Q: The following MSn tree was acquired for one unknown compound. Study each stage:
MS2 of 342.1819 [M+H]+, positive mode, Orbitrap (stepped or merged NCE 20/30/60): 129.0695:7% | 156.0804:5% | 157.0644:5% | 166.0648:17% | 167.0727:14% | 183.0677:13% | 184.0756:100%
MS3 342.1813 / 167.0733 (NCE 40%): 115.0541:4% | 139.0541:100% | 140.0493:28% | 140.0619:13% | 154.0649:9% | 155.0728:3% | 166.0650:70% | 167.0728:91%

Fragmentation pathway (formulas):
C19H24N3O3+, minus C7H15N2O3 gives C12H9N+
1. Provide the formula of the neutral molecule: C19H23N3O3
2. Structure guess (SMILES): COCC(=O)N1CCN(C(=O)c2c[nH]cc2Cc2ccccc2)CC1
